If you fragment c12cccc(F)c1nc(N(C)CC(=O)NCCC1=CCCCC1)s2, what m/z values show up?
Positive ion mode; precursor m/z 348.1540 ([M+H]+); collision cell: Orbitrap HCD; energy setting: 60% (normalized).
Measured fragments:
No.	mz	int	label
1	67.0539	50	C5H7+
2	154.0116	186	C7H5FNS+
3	168.0275	24
4	195.0384	1000	C9H8FN2S+
